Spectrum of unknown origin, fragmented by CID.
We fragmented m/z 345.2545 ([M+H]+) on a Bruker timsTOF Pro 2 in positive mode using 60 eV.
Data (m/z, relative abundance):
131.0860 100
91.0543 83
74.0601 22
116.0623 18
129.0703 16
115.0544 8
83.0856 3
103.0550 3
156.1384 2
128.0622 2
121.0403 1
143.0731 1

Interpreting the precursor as [M+H]+ gives M = 345.2545 - 1.0073, i.e. 344.2472 Da.
Neutral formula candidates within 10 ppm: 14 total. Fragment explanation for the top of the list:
C14H32N8S +0.5 ppm, 33%
C21H32N2O2 +2.5 ppm, 100%
C14H29FN8O +6.9 ppm, 51%
C16H30F2N6 -8.1 ppm, 41%
C26H32 -9.2 ppm, 90%
C21H32N2O2 accounts for m/z 74.0601 as C3H8NO+, something the runner-up C26H32 cannot do.
Formula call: C21H32N2O2 | +2.5 ppm | RDBE 7
With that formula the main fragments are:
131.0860 C10H11+, loss of C11H22N2O2
129.0703 C10H9+, loss of C11H24N2O2
116.0623 C9H8+, loss of C12H25N2O2
91.0543 C7H7+, loss of C14H26N2O2; benzyl/tropylium
74.0601 C3H8NO+, loss of C18H25NO
Fragment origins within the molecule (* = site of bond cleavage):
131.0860 *C1CCCc2ccccc21
129.0703 *C1CCCc2ccccc21
116.0623 *CCCc1ccccc1*
91.0543 *Cc1ccccc1*
Structure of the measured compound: 2-[(2-hydroxyethyl)(3-methylcyclopentyl)amino]-N-methyl-N-(1,2,3,4-tetrahydronaphthalen-1-yl)acetamide, C21H32N2O2, CC1CCC(N(CCO)CC(=O)N(C)C2CCCc3ccccc32)C1.
